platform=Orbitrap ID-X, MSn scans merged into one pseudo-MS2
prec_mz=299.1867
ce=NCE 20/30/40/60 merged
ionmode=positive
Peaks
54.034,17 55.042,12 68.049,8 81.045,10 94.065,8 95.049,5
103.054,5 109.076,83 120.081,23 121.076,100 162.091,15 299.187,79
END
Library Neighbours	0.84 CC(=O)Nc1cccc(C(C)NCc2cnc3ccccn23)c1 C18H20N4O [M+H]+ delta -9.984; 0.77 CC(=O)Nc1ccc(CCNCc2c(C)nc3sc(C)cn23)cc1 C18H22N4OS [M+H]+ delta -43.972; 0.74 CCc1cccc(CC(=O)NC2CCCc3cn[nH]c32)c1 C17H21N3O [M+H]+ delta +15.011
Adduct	[M+H]+
Formula	C17H22N4O
Rdbe	9
Smiles	CC(=O)Nc1cccc(C(C)NCc2cnc3n2CCC3)c1
